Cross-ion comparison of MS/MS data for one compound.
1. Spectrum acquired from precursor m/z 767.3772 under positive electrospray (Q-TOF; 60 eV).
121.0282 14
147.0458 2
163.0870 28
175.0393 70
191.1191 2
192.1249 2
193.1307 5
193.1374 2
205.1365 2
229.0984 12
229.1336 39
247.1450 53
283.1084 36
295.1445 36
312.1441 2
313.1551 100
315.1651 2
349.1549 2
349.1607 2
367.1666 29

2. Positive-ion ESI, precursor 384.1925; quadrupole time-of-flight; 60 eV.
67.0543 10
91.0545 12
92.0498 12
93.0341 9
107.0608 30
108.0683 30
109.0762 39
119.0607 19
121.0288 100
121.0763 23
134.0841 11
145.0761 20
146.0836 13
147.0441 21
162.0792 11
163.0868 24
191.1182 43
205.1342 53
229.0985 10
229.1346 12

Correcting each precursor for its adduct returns 383.1850 from 767.3772 as [2M+H]+; 383.1852 from 384.1925 as [M+H]+.
Predicted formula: C21H25N3O4
Which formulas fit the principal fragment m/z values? from the [2M+H]+ precursor, 313.1551 C18H21N2O3+; 283.1084 C16H15N2O3+; 247.1450 C14H19N2O2+; 229.1336 C14H17N2O+; 175.0393 C10H7O3+
Give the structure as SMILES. NC(=O)c1ccccc1OCCC(=O)Nc1ccc(NC2CCOCC2)cc1
